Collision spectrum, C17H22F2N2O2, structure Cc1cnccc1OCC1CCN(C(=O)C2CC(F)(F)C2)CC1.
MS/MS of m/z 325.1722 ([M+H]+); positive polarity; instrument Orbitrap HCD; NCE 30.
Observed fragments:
(98.096 100) (C6H12N+) | (110.060 14) (C6H8NO+) | (216.119 65) (C11H16F2NO+)
